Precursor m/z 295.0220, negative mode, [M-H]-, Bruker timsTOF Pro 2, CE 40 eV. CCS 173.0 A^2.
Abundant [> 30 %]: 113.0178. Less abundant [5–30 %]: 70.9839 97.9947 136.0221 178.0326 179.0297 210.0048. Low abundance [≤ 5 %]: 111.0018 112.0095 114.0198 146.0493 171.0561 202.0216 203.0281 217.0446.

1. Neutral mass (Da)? 296.0289
2. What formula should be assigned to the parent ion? C12H11N2O3S2-
3. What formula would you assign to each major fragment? 136.0221 C7H6NS-, 113.0178 C4H5N2S-
4. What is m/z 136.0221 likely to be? C7H6NS-
5. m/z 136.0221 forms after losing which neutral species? C5H5NO3S
6. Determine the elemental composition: C12H12N2O3S2
7. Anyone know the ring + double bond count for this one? 8
8. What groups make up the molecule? carboxylic acid; amide; thiophene; thiazole
9. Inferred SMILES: Cc1cc(C(=O)NCc2nc(C(=O)O)cs2)c(C)s1
10. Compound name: 2-{[(2,5-dimethylthiophen-3-yl)formamido]methyl}-1,3-thiazole-4-carboxylic acid
